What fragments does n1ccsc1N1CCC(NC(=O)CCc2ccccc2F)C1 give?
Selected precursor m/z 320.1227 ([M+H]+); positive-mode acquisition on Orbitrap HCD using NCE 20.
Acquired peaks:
320.1226   100% C16H19FN3OS+; 170.0748   30% C7H12N3S+; 153.0481   6% C7H9N2S+; 123.0605   2% C8H8F+
